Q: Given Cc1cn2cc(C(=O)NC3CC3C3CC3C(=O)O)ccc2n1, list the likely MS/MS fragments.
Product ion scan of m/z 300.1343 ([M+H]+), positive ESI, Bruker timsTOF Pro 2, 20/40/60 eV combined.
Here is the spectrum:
300.135 | 999 (C16H18N3O3+); 132.069 | 751 (C8H8N2+); 131.061 | 470 (C8H7N2+); 176.083 | 192 (C9H10N3O+); 202.062 | 79; 200.083 | 64 (C11H10N3O+); 159.056 | 61 (C9H7N2O+); 158.072 | 53 (C9H8N3+); 161.072 | 46 (C9H9N2O+); 187.076 | 30; 104.050 | 22 (C7H6N+); 78.034 | 22 (C5H4N+); 188.083 | 20 (C10H10N3O+)
CCS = 171.5
